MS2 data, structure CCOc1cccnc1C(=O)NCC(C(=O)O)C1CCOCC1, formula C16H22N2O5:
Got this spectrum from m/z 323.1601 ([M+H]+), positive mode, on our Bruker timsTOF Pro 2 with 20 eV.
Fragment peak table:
95.0497:249[C6H7O+] 122.0604:53[C7H8NO+] 139.0757:523[C8H11O2+] 150.0553:308[C8H8NO2+] 167.0818:52[C8H11N2O2+] 179.0820:121[C9H11N2O2+] 305.1500:231[C16H21N2O4+] 323.1606:999[C16H23N2O5+]
Collision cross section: 175.6
